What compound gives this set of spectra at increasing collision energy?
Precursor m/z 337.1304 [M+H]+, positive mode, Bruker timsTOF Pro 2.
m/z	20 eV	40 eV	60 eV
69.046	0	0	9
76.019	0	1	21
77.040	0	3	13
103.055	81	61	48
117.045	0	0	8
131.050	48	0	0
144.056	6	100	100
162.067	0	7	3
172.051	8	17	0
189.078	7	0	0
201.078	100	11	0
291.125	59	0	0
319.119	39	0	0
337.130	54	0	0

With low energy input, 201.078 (C10H9N4O+) is the prominent product ion; with high energy input, 144.056 (C8H6N3+) is.
Assigned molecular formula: C18H16N4O3. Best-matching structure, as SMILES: OC(=O)C(CNC(=O)c1cc(-n2cccn2)ccn1)c1ccccc1. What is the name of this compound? 2-phenyl-3-{[4-(1H-pyrazol-1-yl)pyridin-2-yl]formamido}propanoic acid.
